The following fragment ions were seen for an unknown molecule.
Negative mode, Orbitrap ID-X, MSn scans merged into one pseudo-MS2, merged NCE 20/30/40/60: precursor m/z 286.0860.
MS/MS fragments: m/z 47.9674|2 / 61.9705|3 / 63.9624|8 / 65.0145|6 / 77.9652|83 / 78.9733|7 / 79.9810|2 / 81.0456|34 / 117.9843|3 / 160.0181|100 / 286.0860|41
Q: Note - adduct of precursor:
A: [M-H]-
Q: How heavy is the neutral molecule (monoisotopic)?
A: 287.0940
Q: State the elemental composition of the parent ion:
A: C11H16N3O4S-
Q: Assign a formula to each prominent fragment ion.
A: 160.0181 C4H6N3O2S-; 81.0456 C4H5N2-; 77.9652 NO2S-
Q: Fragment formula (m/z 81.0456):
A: C4H5N2-
Q: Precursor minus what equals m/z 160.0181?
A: C7H10O2
Q: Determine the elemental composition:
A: C11H17N3O4S
Q: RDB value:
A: 5
Q: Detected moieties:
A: carboxylic acid; sulfonamide; pyrazole
Q: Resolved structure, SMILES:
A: Cn1cc(S(=O)(=O)NCC2(C(=O)O)CCCC2)cn1
